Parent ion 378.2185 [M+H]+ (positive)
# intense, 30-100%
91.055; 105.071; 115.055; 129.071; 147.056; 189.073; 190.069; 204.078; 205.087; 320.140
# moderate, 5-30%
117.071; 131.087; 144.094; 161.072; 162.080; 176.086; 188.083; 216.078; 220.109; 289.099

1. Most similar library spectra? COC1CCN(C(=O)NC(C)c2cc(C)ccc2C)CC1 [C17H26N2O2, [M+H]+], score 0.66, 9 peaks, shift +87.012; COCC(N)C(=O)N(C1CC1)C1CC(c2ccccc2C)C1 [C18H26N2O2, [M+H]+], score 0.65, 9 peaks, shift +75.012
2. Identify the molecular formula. C23H27N3O2
3. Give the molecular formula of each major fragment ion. 320.140 C19H18N3O2+; 204.078 C10H10N3O2+; 162.080 C9H10N2O+; 131.087 C10H11+; 129.071 C10H9+; 115.055 C9H7+; 105.071 C8H9+; 91.055 C7H7+
4. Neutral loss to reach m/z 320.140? C4H10
5. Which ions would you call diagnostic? 91.055 = benzyl/tropylium
6. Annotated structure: c1cc(C2CC(C)N(C(=O)c3cc(C(C)C)nc4onc(C)c34)C2)ccc1C
7. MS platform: Bruker timsTOF Pro 2
8. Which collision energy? 60 eV
9. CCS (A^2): 201.2
